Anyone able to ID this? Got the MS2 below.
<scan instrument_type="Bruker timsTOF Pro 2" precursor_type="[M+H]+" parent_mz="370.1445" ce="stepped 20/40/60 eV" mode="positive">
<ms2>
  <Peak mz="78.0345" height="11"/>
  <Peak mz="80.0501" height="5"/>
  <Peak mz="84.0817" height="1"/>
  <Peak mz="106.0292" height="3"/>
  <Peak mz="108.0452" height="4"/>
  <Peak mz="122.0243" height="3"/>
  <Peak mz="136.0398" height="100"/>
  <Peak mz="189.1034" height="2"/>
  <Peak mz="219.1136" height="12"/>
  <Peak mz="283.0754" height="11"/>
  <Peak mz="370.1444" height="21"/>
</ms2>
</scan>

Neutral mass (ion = [M+H]+): 370.1445 - 1.0073 = 369.1372 Da.
Formula: C16H23N3O5S, +3.7 ppm, RDBE 7 (one of 85 candidates at 10 ppm).
Observed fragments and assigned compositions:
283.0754 C12H15N2O4S+, loss of morpholine (C4H9NO)
219.1136 C12H15N2O2+, loss of C4H9NO3S
136.0398 C7H6NO2+, loss of C9H18N2O3S
80.0501 C5H6N+, loss of C11H18N2O5S
78.0345 C5H4N+, loss of C11H20N2O5S
Substructures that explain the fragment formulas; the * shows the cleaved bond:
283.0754 *S(=O)(=O)C1CCCN(C(=O)c2cccnc2OC)C1
219.1136 *C1CCCN(C(=O)c2cccnc2OC)C1
136.0398 *C(=O)c1cccnc1OC
78.0345 *c1cccnc1*
Best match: COc1ncccc1C(=O)N1CCCC(S(=O)(=O)N2CCOCC2)C1 [C16H23N3O5S]
